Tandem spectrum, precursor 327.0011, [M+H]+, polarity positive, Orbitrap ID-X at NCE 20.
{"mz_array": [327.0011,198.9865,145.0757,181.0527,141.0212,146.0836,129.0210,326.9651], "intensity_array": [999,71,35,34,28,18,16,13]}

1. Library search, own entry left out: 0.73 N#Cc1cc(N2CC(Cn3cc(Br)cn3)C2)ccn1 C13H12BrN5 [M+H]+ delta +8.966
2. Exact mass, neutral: 325.9934
3. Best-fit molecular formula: C12H12BrClN4
4. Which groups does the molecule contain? pyridine; pyrazole; aryl chloride; aryl bromide
5. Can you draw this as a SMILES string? Clc1cnccc1N1CC(Cn2cc(Br)cn2)C1
